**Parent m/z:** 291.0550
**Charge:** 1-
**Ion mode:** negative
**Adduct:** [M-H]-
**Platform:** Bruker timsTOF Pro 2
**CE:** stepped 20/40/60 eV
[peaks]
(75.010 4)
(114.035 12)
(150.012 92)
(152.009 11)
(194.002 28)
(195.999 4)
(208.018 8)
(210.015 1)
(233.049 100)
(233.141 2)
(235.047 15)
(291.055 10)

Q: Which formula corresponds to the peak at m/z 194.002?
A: C9H5ClNO2-
Q: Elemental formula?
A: C14H13ClN2O3
Q: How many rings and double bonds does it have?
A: 9
Q: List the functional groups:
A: ester; amide; benzene ring; indole; aryl chloride
Q: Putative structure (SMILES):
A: O=C(COC(=O)c1cc2cc(Cl)ccc2[nH]1)NC1CC1
Q: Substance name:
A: (cyclopropylcarbamoyl)methyl 5-chloro-1H-indole-2-carboxylate
